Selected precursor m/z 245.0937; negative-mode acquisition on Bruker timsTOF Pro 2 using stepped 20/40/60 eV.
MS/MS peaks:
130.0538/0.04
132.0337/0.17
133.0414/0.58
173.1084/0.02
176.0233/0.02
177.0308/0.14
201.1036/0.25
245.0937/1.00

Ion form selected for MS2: [M-H]-
Formula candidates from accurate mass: C13H14N2O3 (+2.2 ppm), C7H15N6O2P (+6.4 ppm), C11H11FN6 (-7.9 ppm); 16 CHNOPSFCl formulas within 10 ppm
Which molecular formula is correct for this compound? C13H14N2O3
Assign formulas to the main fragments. 201.1036 C12H13N2O-; 177.0308 C8H5N2O3-; 133.0414 C7H5N2O-; 132.0337 C7H4N2O-; 130.0538 C8H6N2-
Structure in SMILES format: O=C(O)c1ccc2c(c1)[nH]c(=O)n2C1CCCC1
